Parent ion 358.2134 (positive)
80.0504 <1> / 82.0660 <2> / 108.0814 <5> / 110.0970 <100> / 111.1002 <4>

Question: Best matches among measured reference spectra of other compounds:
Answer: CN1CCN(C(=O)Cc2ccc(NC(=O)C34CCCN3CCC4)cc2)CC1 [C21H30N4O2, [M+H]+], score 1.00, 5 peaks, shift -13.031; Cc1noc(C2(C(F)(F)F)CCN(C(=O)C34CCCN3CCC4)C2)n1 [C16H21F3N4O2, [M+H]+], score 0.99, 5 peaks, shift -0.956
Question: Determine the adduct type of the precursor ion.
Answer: [M+H]+
Question: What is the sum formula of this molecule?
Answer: C20H27N3O3
Question: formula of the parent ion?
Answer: C20H28N3O3+
Question: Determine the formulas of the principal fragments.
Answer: 110.0970 C7H12N+; 108.0814 C7H10N+
Question: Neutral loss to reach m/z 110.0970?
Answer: C13H16N2O3
Question: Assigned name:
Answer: N-{4-[2-(morpholin-4-yl)-2-oxoethyl]phenyl}-hexahydro-1H-pyrrolizine-7a-carboxamide
Question: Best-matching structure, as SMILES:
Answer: O=C(Cc1ccc(NC(=O)C23CCCN2CCC3)cc1)N1CCOCC1
Question: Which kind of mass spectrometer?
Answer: Bruker timsTOF Pro 2
Question: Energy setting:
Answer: 60 eV
Question: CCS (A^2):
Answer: 201.9
